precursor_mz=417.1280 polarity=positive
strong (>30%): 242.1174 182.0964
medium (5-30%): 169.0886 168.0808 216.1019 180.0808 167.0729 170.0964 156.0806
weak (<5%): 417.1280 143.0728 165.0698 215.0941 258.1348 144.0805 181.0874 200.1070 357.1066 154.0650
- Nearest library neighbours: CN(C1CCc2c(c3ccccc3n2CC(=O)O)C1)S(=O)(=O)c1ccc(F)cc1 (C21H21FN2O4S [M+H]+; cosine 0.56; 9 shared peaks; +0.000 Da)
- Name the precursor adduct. [M+H]+
- Possible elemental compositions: C21H21FN2O4S (+0.3 ppm), C14H26F5O4PS (-0.6 ppm), C14H18F6N6S (-2.6 ppm), C22H22FO5P (+4.4 ppm); 113 CHNOPSFCl formulas within 5 ppm
- What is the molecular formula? C21H21FN2O4S
- Predicted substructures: carboxylic acid; sulfonamide; benzene ring; indole; aryl fluoride
- Annotated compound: Ramatroban
- Proposed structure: O=C(O)CCn1c2c(c3ccccc31)CC(NS(=O)(=O)c1ccc(F)cc1)CC2
- Instrument: Orbitrap ID-X
- Energy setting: stepped or merged NCE 20/30/60
